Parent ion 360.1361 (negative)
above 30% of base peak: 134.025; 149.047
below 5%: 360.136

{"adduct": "[M-H]-", "candidate_formulas": "C18H20FN3O4 (-1.1 ppm), C21H19N3O3 (+2.0 ppm), C11H25FN3O7P (+5.4 ppm); 83 CHNOPSFCl formulas within 10 ppm", "formula": "C21H19N3O3", "precursor_ion": "C21H18N3O3-", "fragments": "149.047 C8H7NO2-; 134.025 C7H4NO2-", "groups": "ester; amide; benzene ring; pyrazole", "smiles": "CC(=O)Nc1ccc(OC(=O)c2nn(-c3ccccc3)c3c2CCC3)cc1", "instrument": "Bruker timsTOF Pro 2", "collision_energy": "40 eV", "ccs": "187.5"}
